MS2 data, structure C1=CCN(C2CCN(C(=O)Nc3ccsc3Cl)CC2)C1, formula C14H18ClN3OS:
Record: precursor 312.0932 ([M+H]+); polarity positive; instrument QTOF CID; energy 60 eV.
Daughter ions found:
strong (>30%): 67.055 [C5H7+] 79.055 [C6H7+] 81.071 [C6H9+] 84.081 [C5H10N+] 108.082 [C7H10N+] 151.087 [C8H11N2O+]
medium (5-30%): 68.051 [C4H6N+] 80.050 [C5H6N+] 82.066 [C5H8N+] 91.054 [C7H7+] 93.058 [C6H7N+] 94.065 [C6H8N+] 104.956 110.060 [C6H8NO+] 124.993 131.968 [C4H3ClNS+]
